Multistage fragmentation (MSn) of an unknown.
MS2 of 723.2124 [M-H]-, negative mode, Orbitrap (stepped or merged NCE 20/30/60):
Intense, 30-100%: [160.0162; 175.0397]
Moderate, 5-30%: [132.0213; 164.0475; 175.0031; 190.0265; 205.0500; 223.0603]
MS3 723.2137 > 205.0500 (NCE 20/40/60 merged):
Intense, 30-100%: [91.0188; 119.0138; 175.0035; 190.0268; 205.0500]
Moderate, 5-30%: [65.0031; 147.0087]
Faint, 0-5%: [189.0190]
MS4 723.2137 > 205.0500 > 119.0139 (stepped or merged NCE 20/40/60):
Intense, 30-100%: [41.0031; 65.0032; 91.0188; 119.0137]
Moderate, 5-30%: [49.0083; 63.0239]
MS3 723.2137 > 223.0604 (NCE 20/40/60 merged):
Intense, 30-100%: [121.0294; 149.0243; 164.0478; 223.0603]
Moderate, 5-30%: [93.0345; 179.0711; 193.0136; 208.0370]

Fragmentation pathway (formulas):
C33H39O18- -(C22H30O14)-> C11H9O4- -(C4H6O2)-> C7H3O2-
C33H39O18- -(C22H28O13)-> C11H11O5-
- MolecularFormula: C33H40O18
- Ontology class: Cinnamic acids and derivatives / Hydroxycinnamic acids and derivatives
- Write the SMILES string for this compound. COc1cc(C=CC(=O)OC2C(OC(=O)C=Cc3cc(OC)c(O)c(OC)c3)OC(COC3OC(CO)C(O)C(O)C3O)C(O)C2O)ccc1O
- Which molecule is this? 1-Sinapoyl-2-feruloylgentiobiose
